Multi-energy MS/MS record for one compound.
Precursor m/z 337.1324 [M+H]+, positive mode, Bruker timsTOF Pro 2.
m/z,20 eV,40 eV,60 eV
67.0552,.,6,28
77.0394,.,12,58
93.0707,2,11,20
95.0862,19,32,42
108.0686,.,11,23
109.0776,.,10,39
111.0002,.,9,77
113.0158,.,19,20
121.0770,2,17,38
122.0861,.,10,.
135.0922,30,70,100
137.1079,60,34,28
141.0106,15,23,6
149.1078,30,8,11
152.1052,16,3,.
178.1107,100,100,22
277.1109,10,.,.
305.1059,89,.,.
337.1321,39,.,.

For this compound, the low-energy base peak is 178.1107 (C10H14N2O+) and the high-energy base peak is 135.0922 (C8H11N2+).
MolecularFormula: C17H21ClN2O3. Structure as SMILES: COCCC1(c2noc(COc3ccccc3Cl)n2)CCCC1.
